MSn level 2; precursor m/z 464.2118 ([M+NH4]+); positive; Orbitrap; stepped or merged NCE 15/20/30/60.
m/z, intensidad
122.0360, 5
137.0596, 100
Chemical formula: C20H30O11. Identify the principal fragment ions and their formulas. 137.0596 C8H9O2+, 122.0360 C7H6O2+. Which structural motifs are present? ester, alcohol, methoxy, glycoside, benzene ring. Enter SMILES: CCC(C)(O)C(O)C(=O)OCc1ccc(OC2OC(CO)C(O)C(O)C2O)c(OC)c1.
